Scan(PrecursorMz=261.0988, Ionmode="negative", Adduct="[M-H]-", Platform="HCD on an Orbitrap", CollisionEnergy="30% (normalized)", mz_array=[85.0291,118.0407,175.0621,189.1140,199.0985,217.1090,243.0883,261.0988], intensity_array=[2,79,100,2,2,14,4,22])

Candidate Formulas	C9H18ClF3N2O (+0.4 ppm), C7H15ClN8O (+1.3 ppm), C12H14N4O3 (-2.0 ppm), C7H14F4N4O2 (+3.0 ppm), C12H17ClF2N2 (+4.7 ppm); 9 CHNOPSFCl formulas within 5 ppm
Formula	C12H14N4O3
Rdbe	8
Groups	carboxylic acid, amide, pyrimidine
Smiles	O=C(O)CCCN(C)C(=O)c1ncnc2[nH]ccc12
Name	4-[methyl(7H-pyrrolo[2,3-d]pyrimidine-4-carbonyl)amino]butanoic acid
